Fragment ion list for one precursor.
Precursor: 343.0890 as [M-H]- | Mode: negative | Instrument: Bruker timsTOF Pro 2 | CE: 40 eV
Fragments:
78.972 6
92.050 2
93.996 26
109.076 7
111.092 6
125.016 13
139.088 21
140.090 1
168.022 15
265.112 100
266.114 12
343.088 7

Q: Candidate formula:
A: C15H21ClN2O3S
Q: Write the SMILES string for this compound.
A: Cc1cc(Cl)cc(C(=O)NCC2CCCC2NS(C)(=O)=O)c1
